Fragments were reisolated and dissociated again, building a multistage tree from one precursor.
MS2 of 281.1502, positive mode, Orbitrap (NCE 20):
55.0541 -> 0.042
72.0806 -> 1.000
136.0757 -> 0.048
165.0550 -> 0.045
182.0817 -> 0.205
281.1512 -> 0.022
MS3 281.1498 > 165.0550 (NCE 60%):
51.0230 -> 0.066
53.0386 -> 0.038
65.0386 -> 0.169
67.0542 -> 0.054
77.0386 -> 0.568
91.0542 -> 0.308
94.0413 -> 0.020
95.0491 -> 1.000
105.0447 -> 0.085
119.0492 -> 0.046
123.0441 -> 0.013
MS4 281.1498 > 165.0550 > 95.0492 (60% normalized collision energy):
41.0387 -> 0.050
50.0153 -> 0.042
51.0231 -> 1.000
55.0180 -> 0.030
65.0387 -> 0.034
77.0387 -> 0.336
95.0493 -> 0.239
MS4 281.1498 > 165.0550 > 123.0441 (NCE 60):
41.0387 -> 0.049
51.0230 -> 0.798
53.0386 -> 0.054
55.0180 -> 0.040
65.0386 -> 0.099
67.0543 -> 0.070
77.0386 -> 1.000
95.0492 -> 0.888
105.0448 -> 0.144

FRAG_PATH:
C14H21N2O4+ -(C5H12N2O)-> C9H9O3+ -(C3H2O2)-> C6H7O+
C14H21N2O4+ -(C5H12N2O)-> C9H9O3+ -(C2H2O)-> C7H7O2+
Which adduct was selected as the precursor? [M+H]+. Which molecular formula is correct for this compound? C14H20N2O4. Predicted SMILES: CC(C)C(N)C(=O)NC(Cc1ccc(O)cc1)C(=O)O. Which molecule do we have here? Val-Tyr.
